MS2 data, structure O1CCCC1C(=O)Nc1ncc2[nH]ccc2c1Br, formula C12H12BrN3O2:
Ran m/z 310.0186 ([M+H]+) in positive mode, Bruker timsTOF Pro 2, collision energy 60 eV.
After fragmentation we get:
• 105.0452=11
• 106.0535=28
• 116.0378=54 C7H4N2+
• 133.0645=51
• 167.9460=8
• 194.9560=100 C7H4BrN2+
• 210.9744=6
• 211.9824=25 C7H7BrN3+
• 237.9626=5 C8H5BrN3O+
• 263.9763=6 C10H7BrN3O+
